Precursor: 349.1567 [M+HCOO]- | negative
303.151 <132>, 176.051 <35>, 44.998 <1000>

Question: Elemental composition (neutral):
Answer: C17H21FN2O2
Question: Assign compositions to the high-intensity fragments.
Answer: 303.151 C17H20FN2O2-; 176.051 C10H7FNO-
Question: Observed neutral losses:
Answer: CH2O2 (formic acid from the adduct) to 303.151
Question: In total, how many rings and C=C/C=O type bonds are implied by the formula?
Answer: 8
Question: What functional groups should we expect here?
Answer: alcohol; urea; benzene ring; pyrrolidine; aryl fluoride
Question: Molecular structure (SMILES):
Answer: c1cc(F)cc(C2CC2NC(=O)N2C3CCC2C(CO)C3)c1
Question: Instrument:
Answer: Orbitrap ID-X
Question: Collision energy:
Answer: NCE 20
